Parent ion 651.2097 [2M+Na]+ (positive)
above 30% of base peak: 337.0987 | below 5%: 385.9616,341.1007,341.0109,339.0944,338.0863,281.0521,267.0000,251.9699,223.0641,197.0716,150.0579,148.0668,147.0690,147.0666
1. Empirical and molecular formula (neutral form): C14H19FN2O3S
2. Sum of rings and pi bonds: 6
3. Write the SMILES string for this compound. O=C(NCCc1cccc(F)c1)NCC1CCS(=O)(=O)C1
4. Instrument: Bruker timsTOF Pro 2
5. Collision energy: 60 eV
6. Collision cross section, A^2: 235.8
